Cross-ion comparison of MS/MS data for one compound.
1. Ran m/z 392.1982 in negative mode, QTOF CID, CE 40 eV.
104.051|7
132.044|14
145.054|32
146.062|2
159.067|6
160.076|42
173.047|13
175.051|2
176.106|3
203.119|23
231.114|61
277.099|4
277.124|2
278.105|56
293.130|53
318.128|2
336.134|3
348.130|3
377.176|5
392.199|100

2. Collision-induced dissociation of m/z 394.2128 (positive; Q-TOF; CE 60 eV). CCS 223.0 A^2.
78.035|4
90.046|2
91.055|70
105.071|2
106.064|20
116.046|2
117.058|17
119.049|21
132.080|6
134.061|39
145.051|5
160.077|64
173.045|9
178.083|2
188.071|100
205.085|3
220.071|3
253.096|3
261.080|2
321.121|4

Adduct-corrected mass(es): 393.2055 from 392.1982 as [M-H]-, 393.2055 from 394.2128 as [M+H]+.
What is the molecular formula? C23H27N3O3. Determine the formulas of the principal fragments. from the [M+H]+ precursor, 188.071 C11H10NO2+; 160.077 C10H10NO+; 134.061 C8H8NO+; 119.049 C8H7O+; 91.055 C7H7+. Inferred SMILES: CCC(C)NC(=O)c1cccc(CNC(=O)c2ccc3c(c2)NC(=O)C3(C)C)c1.
